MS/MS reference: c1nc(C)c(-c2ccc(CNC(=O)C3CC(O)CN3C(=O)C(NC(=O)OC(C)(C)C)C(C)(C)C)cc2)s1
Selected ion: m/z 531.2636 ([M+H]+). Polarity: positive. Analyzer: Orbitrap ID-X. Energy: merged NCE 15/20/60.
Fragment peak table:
+++ 30-100%: [318.128	188.053	86.060]
++ 5-30%: [431.212	227.139	205.080	86.096	68.049]
+ 0-5%: [114.055]
